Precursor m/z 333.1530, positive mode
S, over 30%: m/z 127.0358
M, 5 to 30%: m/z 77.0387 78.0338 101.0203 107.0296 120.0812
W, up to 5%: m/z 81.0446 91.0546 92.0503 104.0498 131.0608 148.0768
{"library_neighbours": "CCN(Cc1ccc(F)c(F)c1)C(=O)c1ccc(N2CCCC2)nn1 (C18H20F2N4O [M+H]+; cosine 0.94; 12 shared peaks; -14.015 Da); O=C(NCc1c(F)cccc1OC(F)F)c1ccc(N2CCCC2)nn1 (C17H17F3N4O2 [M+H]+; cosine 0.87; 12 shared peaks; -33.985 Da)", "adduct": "[M+H]+", "formula": "C17H18F2N4O", "diagnostic_ions": "91.0546 = benzyl/tropylium; 77.0387 = phenyl", "groups": "amide; benzene ring; pyrrolidine; aryl fluoride", "smiles": "CN(Cc1ccc(F)c(F)c1)C(=O)c1ccc(N2CCCC2)nn1", "name": "N-[(3,4-difluorophenyl)methyl]-N-methyl-6-(pyrrolidin-1-yl)pyridazine-3-carboxamide", "instrument": "Bruker timsTOF Pro 2", "collision_energy": "60 eV", "ccs": "180.9"}
